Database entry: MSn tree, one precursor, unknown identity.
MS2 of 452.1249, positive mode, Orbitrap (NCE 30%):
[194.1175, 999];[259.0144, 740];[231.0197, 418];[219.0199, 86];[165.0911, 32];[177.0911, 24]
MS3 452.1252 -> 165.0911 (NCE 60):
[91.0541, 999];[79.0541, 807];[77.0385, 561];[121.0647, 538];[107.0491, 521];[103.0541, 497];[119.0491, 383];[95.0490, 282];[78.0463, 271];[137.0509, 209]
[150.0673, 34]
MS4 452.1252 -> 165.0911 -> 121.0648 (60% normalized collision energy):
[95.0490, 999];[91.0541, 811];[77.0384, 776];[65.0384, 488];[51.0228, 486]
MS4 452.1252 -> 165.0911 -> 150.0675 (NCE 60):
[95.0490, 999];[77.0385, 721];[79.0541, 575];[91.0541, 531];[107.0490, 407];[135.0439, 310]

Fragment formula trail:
C21H21F3N3O3S+ -(C11H8F3N3OS)-> C10H13O2+ -(C2H4O)-> C8H9O+
C21H21F3N3O3S+ -(C11H8F3N3OS)-> C10H13O2+ -(CH3)-> C9H10O2+
Q: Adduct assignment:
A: [M+H]+
Q: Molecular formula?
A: C21H20F3N3O3S
Q: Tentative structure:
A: COc1cc2c(cc1OC)CN(C(=O)CSc1nc(C)cc(C(F)(F)F)c1C#N)CC2
